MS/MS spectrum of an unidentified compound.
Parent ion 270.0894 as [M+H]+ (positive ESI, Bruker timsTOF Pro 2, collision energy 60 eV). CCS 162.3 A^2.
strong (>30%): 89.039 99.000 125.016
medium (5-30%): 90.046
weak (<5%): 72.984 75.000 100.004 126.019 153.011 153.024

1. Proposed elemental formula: C13H16ClNO3
2. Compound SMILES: Cc1cc(Cl)cc(C(=O)NC(C(=O)O)C(C)C)c1
3. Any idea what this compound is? (2R)-2-[(3-chloro-5-methylphenyl)formamido]-3-methylbutanoic acid
